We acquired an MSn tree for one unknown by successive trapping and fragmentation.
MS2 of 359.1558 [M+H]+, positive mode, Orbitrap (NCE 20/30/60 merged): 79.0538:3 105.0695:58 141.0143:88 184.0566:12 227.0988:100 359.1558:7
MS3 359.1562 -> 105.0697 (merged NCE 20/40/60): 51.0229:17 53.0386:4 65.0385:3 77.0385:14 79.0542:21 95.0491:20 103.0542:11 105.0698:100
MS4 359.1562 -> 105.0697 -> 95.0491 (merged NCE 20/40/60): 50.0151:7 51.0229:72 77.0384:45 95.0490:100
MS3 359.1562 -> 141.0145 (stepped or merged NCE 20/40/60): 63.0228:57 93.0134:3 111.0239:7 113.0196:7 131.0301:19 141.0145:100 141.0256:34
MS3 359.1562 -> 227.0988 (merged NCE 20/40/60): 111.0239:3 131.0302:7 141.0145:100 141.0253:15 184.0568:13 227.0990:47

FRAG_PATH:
C20H21F2N2O2+ -(C12H12F2N2O2)-> C8H9+
C20H21F2N2O2+ -(C13H18N2O)-> C7H3F2O+
C20H21F2N2O2+ -(C9H8O)-> C11H13F2N2O+
1. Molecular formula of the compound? C20H20F2N2O2
2. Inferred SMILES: Cc1ccc(CC(=O)N2CCN(C(=O)c3ccc(F)cc3F)CC2)cc1
